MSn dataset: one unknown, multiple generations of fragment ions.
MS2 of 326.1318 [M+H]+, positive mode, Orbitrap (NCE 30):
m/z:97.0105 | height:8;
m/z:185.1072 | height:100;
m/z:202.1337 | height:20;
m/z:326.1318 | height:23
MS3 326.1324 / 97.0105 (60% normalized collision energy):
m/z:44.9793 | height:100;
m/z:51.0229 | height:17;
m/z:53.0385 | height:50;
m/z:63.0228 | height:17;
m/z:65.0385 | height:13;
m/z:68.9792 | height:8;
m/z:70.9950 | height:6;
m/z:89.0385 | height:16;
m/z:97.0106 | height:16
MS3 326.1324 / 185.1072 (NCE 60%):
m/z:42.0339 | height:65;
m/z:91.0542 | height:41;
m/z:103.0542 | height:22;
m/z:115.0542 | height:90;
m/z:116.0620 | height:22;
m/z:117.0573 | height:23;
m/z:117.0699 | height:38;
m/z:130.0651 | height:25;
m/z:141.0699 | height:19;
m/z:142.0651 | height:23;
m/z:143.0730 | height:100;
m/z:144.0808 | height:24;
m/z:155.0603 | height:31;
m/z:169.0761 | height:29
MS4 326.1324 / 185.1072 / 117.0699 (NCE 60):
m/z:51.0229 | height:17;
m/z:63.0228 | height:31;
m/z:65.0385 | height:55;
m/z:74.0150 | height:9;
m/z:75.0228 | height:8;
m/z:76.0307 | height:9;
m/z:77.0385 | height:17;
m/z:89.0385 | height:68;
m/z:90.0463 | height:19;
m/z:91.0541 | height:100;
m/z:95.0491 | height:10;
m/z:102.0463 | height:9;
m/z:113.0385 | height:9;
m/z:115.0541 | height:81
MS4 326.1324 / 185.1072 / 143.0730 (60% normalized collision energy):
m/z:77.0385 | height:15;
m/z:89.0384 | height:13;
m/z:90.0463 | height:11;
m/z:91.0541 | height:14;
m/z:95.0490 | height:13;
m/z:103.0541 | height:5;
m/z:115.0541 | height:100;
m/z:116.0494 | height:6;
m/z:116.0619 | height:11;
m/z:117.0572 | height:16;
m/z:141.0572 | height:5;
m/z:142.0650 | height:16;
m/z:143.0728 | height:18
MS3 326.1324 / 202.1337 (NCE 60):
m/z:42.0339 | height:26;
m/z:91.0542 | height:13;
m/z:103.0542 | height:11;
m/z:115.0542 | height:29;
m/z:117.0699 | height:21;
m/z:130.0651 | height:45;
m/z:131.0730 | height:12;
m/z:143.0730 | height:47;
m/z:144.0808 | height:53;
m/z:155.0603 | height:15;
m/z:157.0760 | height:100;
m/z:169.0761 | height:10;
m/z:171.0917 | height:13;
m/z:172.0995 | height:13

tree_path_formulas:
C18H20N3OS+, minus C13H15N3O gives C5H5S+
C18H20N3OS+, minus C6H7NOS gives C12H13N2+, minus C2H4N gives C10H9N+
C18H20N3OS+, minus C6H4OS gives C12H16N3+
Give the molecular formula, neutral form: C18H19N3OS. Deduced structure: Cn1cc(-c2ccc(CCNC(=O)Cc3ccsc3)cc2)cn1. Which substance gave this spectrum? N-{2-[4-(1-methyl-1H-pyrazol-4-yl)phenyl]ethyl}-2-(thiophen-3-yl)acetamide.
